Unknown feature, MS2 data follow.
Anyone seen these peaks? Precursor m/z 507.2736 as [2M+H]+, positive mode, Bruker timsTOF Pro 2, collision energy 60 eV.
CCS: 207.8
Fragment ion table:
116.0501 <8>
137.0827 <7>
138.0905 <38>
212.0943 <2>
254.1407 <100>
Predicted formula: C14H15N5
Tentative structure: N#Cc1cccc(CNc2nnc3n2CCCC3)c1
